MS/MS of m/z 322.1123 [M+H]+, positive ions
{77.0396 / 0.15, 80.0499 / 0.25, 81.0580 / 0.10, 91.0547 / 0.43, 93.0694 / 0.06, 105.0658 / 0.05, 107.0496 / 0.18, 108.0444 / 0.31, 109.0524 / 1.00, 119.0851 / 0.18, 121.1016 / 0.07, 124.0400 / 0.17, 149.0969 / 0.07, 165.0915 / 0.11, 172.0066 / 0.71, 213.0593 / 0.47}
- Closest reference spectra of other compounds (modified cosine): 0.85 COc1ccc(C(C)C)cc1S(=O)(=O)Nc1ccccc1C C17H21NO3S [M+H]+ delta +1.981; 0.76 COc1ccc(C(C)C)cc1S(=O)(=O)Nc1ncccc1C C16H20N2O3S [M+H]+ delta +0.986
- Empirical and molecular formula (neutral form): C16H19NO4S
- Precursor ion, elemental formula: C16H20NO4S+
- Which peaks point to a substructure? 91.0547 = benzyl/tropylium; 77.0396 = phenyl
- Suggested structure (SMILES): COc1ccc(C(C)C)cc1S(=O)(=O)Nc1cccc(O)c1
- Which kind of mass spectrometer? Bruker timsTOF Pro 2
- Which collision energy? stepped 20/40/60 eV
- Collision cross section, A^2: 173.8
